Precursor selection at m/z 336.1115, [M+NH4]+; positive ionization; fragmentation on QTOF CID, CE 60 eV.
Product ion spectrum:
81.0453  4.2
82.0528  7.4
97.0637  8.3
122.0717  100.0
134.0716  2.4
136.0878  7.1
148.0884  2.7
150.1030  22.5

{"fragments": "122.0717 C6H8N3+, 82.0528 C4H6N2+, 81.0453 C4H5N2+", "formula": "C12H13F3N4OS", "rdbe": "7", "groups": "amide; imidazole; thiazole; trifluoromethyl", "smiles": "Cc1ncsc1C(=O)N(C)Cc1nccn1CC(F)(F)F"}
